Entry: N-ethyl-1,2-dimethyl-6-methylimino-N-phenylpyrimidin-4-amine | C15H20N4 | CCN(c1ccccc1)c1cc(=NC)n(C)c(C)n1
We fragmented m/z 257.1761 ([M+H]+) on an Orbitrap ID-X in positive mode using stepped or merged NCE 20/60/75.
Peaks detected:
42.0339	2
56.0495	6
68.0494	3
71.0603	11
81.0447	2
83.0603	5
95.0492	7
95.0604	13
106.0651	3
110.0713	3
116.0495	4
118.0652	5
130.0653	3
142.0528	3
157.0763	25
159.0920	7
186.1031	9
227.1300	5
228.1377	6
257.1763	100
